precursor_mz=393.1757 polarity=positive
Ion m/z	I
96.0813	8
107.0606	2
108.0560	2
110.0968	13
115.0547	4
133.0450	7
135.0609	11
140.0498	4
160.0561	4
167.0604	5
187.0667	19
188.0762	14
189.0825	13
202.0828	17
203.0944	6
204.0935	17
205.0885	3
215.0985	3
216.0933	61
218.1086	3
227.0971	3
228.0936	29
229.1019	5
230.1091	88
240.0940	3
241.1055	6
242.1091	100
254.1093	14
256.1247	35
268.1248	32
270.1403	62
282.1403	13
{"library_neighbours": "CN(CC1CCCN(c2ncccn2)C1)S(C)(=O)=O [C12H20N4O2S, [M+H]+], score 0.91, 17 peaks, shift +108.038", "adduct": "[M+H]+", "candidate_formulas": "C19H25FN4O2S (+0.5 ppm), C17H27F2N2O4P (+2.0 ppm), C11H30ClFN8S2 (-5.9 ppm), C23H25N2O2P (+7.8 ppm), C15H29N4O4PS (+9.5 ppm); 114 CHNOPSFCl formulas within 10 ppm", "formula": "C19H25FN4O2S", "smiles": "c1cccc(-c2nc(N3CCCC(CN(C)S(C)(=O)=O)C3)ncc2C)c1F", "instrument": "Bruker timsTOF Pro 2", "collision_energy": "60 eV", "ccs": "192.8"}
